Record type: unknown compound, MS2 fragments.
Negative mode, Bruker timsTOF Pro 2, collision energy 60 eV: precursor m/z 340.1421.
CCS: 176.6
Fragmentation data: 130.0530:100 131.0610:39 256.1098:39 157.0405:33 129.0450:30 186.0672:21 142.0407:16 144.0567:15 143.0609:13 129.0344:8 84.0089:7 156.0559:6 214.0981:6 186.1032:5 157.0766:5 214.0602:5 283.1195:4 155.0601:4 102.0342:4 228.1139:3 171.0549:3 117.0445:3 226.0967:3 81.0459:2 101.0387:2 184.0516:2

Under [M-H]-, neutral M equals 340.1421 + 1.0073 = 341.1494 Da.
Searched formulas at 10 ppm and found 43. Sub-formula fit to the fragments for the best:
C14H20FN5O4 -1.6 ppm, 98%
C17H19N5O3 +1.7 ppm, 100%
C11H20N9O2P +4.7 ppm, 99%
C15H18F3N5O +8.9 ppm, 100%
C12H17F2N9O -8.9 ppm, 99%
Coverage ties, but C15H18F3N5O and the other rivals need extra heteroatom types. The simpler C17H19N5O3 is right (+1.7 ppm; RDBE 11).
Observed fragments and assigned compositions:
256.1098 C14H14N3O2-, loss of C3H4N2O
186.0672 C10H8N3O-, loss of C7H10N2O2
157.0405 C9H5N2O-, loss of C8H13N3O2
131.0610 C8H7N2-, loss of C9H11N3O3
129.0450 C8H5N2-, loss of C9H13N3O3
Cleaved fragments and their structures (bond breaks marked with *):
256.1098 *C1CN(C(=O)Cc2ccc3cn[nH]c3c2)CC(C)O1
157.0405 *C(=O)Cc1ccc2cn[nH]c2c1
131.0610 *Cc1ccc2cn[nH]c2c1
129.0450 *Cc1ccc2cn[nH]c2c1
Pretty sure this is Cc1nnc(C2CN(C(=O)Cc3ccc4cn[nH]c4c3)CC(C)O2)o1 - formula checks out as C17H19N5O3.
